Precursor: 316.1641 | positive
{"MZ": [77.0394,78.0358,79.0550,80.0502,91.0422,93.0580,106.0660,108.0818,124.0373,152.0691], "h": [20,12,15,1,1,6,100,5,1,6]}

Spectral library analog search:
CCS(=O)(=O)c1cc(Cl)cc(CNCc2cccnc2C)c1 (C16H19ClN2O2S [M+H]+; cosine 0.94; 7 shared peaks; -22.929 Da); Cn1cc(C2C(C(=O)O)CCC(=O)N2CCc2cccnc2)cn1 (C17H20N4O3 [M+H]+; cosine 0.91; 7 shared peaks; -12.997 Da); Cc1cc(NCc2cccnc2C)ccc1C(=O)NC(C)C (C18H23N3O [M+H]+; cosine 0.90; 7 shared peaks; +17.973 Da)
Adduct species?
[M+H]+
Deduce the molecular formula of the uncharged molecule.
C15H20F3N3O
How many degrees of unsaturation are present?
6
Please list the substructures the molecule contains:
amide, secondary amine, pyridine, piperidine, trifluoromethyl
Candidate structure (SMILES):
c1ccnc(C)c1CNC1CCC(C(F)(F)F)N(C(C)=O)C1
Proposed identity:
1-(5-{[(2-methylpyridin-3-yl)methyl]amino}-2-(trifluoromethyl)piperidin-1-yl)ethan-1-one
MS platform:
Bruker timsTOF Pro 2
Which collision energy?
60 eV
Collision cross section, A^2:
167.4
